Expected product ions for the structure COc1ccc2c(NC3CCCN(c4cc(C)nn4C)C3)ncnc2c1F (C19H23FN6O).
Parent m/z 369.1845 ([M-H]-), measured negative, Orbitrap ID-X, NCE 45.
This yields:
strong (>30%): 216.0573 172.0511 192.0573 177.0338 218.0730 202.0417 230.0730 157.0276 110.0719
medium (5-30%): 353.1529 189.0464 369.1843
